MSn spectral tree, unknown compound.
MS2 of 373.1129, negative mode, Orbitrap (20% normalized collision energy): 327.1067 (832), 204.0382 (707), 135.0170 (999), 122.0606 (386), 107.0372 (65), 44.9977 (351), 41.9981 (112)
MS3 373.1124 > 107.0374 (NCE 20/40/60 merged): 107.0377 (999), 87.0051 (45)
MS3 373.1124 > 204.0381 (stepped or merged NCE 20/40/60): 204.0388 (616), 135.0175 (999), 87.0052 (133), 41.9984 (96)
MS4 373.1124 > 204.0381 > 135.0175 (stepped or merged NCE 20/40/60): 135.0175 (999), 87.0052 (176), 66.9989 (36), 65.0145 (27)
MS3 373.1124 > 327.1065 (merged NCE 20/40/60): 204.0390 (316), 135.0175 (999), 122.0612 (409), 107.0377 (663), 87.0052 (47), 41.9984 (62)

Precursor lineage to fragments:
C15H16F3N4O4- -(CH2O2)-> C14H14F3N4O2-
Q: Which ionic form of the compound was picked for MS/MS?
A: [M+HCOO]-
Q: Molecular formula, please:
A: C14H15F3N4O2
Q: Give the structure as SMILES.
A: COc1cccc(NC(=O)NCCn2ccc(C(F)(F)F)n2)c1
